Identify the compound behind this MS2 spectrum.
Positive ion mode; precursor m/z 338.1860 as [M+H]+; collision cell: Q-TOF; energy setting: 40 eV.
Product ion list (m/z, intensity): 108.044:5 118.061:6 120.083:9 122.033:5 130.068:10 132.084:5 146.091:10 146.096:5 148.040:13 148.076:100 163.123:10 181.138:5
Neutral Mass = 337.1790
Formula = C20H23N3O2
Smiles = O=C(C1CCOC1c1ccncc1)N1CCC(Cc2ccncc2)C1
Name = rac-4-[(2R,3R)-3-{3-[(pyridin-4-yl)methyl]pyrrolidine-1-carbonyl}oxolan-2-yl]pyridine
